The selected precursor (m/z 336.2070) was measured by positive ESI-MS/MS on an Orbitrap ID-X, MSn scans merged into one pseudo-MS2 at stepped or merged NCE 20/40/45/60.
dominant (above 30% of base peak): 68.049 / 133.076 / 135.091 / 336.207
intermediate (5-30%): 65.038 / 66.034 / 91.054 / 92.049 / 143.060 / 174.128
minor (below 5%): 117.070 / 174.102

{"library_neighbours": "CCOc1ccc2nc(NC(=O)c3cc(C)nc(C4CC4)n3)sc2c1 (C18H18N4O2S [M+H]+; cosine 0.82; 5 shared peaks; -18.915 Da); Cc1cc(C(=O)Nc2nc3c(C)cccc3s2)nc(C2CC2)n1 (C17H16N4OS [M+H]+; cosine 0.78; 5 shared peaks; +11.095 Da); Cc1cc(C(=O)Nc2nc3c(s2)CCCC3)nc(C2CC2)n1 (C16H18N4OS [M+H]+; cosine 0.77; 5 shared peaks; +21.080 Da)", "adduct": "[M+H]+", "formula": "C21H25N3O", "diagnostic_ions": "91.054 = benzyl/tropylium", "smiles": "Cc1cc(C(=O)N2CCC(Cc3ccccc3)CC2)nc(C2CC2)n1"}
